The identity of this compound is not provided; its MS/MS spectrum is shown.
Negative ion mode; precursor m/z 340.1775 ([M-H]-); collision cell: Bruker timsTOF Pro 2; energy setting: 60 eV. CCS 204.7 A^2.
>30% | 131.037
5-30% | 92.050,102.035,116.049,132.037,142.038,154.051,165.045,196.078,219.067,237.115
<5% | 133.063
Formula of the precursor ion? C18H22N5O2-
Neutral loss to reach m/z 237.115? C4H9NO2
MolecularFormula: C18H23N5O2
Substructures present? methoxy; tertiary amine; nitrile; benzene ring; piperidine
What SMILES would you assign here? c1(C#N)ccc(OC)c(CN2CCCCC2c2nc(COC)n[nH]2)c1
